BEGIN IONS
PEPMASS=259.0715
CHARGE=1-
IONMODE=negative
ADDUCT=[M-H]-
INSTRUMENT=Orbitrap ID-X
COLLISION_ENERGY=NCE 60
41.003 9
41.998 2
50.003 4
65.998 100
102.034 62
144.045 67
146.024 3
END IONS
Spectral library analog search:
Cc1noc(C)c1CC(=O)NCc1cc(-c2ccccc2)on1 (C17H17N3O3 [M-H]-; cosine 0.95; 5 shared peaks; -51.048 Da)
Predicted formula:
C13H12N2O4
Molecular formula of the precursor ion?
C13H11N2O4-
Label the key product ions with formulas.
144.045 C9H6NO-, 65.998 C3NO-, 50.003 C3N-, 41.003 C2HO-
Total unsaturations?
9
Give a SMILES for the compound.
c1(-c2ccccc2)cc(C(=O)NC(C)C(=O)O)no1
